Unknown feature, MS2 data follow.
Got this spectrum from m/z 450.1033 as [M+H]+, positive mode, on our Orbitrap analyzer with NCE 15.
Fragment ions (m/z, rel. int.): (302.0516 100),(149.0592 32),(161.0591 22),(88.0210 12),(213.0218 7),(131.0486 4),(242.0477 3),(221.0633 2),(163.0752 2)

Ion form [M+H]+; neutral M computed as 450.1033 - 1.0073 = 449.0960.
With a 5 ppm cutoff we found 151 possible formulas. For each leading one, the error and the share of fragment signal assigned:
C22H16FN5O3S +0.5 ppm, 100%
C23H20N3O3PS -0.6 ppm, 100%
C24H20ClN3O2S -1.0 ppm, 100%
C21H23NO6S2 -1.5 ppm, 100%
Parsimony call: C21H23NO6S2 (-1.5 ppm, RDBE 11) beats C22H16FN5O3S, which covers the fragments equally but needs more heteroatom kinds.
Which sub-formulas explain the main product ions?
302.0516 C12H16NO4S2+, loss of C9H8O2
213.0218 C9H9O4S+, loss of C12H15NO2S
161.0591 C10H9O2+, loss of C11H15NO4S2
149.0592 C9H9O2+, loss of C12H15NO4S2
131.0486 C9H7O+, loss of C12H17NO5S2
88.0210 C3H6NS+, loss of C18H18O6S
Match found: C21H23NO6S2 / O=S(=O)(c1ccc2c(c1)OCCCO2)N1CCSC(c2ccc3c(c2)OCO3)CC1
